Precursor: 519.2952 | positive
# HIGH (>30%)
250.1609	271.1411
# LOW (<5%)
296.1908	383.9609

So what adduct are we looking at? [2M+Na]+. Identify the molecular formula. C14H20N2O2. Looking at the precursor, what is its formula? C28H40N4NaO4+. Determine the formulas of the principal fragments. 271.1411 C14H20N2NaO2+. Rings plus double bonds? 6. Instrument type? Bruker timsTOF Pro 2. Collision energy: 40 eV. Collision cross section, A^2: 235.8.
